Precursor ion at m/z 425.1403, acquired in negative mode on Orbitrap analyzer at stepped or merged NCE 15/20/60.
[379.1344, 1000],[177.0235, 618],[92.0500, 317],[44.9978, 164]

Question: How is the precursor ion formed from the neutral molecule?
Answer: [M+HCOO]-
Question: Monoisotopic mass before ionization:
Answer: 380.1419
Question: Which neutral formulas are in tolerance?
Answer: C21H23F3OS (-0.2 ppm), C19H20N6OS (+0.4 ppm), C13H23Cl2FN8 (+3.7 ppm), C21H21ClN4O (+4.5 ppm); 57 CHNOPSFCl formulas within 5 ppm
Question: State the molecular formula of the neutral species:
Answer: C19H20N6OS
Question: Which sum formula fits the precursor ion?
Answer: C20H21N6O3S-
Question: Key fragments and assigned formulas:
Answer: 379.1344 C19H19N6OS-; 177.0235 C7H5N4S-; 92.0500 C6H6N-
Question: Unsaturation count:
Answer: 13
Question: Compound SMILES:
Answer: O=C(CN1CCN(c2ccnc(-c3nccs3)n2)CC1)Nc1ccccc1
